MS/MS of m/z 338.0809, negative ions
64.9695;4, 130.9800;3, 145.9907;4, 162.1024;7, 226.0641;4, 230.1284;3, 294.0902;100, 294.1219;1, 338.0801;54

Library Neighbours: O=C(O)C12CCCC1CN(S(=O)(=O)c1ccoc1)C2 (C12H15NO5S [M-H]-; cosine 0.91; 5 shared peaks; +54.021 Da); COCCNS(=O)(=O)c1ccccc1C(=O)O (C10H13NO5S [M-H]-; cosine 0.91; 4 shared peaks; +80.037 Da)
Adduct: [M-H]-
Neutral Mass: 339.0889
Formula: C14H17N3O5S
Precursor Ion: C14H16N3O5S-
Groups: carboxylic acid; sulfonamide; piperidine; furan; pyrazole
Smiles: Cn1cc(C(=O)O)c(C2CCCN(S(=O)(=O)c3ccoc3)C2)n1
Instrument: Orbitrap ID-X
Collision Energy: 20% (normalized)
